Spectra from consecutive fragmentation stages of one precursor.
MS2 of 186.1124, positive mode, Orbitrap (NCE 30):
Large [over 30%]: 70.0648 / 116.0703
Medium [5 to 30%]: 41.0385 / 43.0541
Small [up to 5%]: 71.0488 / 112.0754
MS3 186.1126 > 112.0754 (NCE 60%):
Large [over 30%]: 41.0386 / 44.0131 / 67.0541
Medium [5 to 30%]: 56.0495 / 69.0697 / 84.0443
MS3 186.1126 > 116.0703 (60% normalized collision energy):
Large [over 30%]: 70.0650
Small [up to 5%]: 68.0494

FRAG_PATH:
C9H16NO3+ -(C3H6O2)-> C6H10NO+
C9H16NO3+ -(C4H6O)-> C5H10NO2+
Ionized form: [M+H]+. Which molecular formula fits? C9H15NO3. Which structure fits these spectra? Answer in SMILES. CC(C)C(=O)N1CCCC1C(=O)O.
